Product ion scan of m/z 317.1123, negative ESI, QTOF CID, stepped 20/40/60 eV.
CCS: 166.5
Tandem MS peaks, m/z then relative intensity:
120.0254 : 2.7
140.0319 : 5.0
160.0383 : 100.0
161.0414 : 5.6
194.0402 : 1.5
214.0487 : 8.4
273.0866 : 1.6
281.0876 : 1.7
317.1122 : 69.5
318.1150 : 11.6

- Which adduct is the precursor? [M-H]-
- Molecule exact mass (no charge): 318.1191
- What's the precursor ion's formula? C14H16F3N2O3-
- Annotated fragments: 214.0487 C10H7F3NO-, 160.0383 C7H5F3N-, 140.0319 C7H4F2N-
- The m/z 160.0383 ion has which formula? C7H5F3N-
- The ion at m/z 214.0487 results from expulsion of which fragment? C4H9NO2
- Top-ranked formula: C14H17F3N2O3
- IHD? 6
- Substructure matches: amide, alcohol, tertiary amine, benzene ring, pyrrolidine, trifluoromethyl
- SMILES: CC(C(=O)Nc1ccccc1C(F)(F)F)N1CC(O)C(O)C1
